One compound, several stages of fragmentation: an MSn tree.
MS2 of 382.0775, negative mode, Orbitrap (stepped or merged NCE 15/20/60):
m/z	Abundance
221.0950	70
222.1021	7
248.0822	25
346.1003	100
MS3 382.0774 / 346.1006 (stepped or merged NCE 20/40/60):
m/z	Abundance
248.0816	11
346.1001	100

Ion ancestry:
C20H17ClN3OS-, minus ClH gives C20H16N3OS-
Determine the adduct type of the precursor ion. [M+Cl]-. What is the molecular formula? C20H17N3OS. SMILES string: c1c(C)ccc2nc(-c3ccc(NC(=O)Cc4cccs4)cc3)[nH]c12. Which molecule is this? N-[4-(5-methyl-1H-benzimidazol-2-yl)phenyl]-2-(2-thienyl)acetamide.
